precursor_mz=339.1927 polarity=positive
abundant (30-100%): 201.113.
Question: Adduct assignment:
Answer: [M+H]+
Question: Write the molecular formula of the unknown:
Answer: C18H22N6O
Question: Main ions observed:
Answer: 201.113 C11H13N4+
Question: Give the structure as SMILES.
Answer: Cc1nc(C)c(C)c(OCC2CCN(c3nccc(C#N)n3)CC2)n1
Question: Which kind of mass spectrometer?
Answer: Orbitrap ID-X
Question: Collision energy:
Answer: NCE 20
